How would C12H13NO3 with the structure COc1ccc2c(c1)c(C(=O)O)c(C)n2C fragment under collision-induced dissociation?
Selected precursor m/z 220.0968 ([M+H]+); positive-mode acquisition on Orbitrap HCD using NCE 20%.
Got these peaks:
161.0836 12 C10H11NO+
176.1071 100 C11H14NO+
202.0864 31 C12H12NO2+
220.0970 28 C12H14NO3+
